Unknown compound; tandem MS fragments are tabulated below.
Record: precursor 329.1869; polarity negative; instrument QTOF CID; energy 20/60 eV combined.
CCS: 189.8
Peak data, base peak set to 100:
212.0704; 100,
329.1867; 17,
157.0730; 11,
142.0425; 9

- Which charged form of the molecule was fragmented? [M-H]-
- Provide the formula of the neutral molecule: C19H26N2O3
- Structure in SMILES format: COc1ccc2cc(CNC(=O)N(CC(C)O)C(C)C)ccc2c1
